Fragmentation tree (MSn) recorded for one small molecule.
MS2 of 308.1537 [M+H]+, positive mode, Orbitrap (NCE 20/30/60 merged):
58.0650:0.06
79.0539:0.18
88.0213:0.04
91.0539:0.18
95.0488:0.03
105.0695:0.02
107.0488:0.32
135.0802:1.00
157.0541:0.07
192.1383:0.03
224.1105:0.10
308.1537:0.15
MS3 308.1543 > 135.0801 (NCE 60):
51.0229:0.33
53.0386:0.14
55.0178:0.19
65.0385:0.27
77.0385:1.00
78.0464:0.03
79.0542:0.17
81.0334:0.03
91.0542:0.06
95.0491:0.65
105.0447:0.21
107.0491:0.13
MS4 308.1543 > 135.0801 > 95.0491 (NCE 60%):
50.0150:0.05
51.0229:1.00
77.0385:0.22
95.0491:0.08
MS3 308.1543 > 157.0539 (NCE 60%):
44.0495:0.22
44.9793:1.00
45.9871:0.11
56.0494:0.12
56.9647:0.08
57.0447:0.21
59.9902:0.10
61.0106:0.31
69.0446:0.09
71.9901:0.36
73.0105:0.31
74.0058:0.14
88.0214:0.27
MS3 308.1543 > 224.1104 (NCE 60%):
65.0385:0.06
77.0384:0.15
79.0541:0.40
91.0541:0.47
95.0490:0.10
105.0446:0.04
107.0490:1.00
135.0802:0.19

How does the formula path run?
C14H22N5OS+ -(C5H11N5S)-> C9H11O+ -(C3H4)-> C6H7O+
C14H22N5OS+ -(C9H13NO)-> C5H9N4S+
C14H22N5OS+ -(C2H4N4)-> C12H18NOS+
Provide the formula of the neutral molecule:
C14H21N5OS
What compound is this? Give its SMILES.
CCOc1cccc(CNCCCSc2nnnn2C)c1
